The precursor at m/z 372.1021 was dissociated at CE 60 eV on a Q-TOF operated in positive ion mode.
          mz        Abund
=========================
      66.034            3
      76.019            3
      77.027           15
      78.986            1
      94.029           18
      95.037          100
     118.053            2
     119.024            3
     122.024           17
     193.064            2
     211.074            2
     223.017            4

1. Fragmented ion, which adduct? [M+H]+
2. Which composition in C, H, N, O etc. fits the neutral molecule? C18H17N3O4S
3. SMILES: O=S(C)(=O)c1ccc(-c2noc(-c3ccnc(OC4CCC4)c3)n2)cc1
